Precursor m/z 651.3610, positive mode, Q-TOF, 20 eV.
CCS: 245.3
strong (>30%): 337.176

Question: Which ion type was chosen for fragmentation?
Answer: [2M+Na]+
Question: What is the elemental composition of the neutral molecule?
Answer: C16H22N6O
